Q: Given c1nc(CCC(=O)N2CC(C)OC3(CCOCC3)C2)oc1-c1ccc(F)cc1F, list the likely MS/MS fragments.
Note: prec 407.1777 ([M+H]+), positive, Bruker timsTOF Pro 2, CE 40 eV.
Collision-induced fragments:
x=139.0362 y=14; x=194.0421 y=73; x=208.0579 y=6; x=236.0525 y=100; x=293.1104 y=5; x=389.1677 y=10
CCS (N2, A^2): 202.2
